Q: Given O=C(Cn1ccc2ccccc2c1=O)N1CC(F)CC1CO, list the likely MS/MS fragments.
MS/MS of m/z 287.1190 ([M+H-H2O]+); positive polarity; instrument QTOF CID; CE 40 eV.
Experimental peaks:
158.060:100 128.049:99 186.055:14 159.069:4 160.039:4 196.043:3 160.073:3 287.123:3 166.020:2
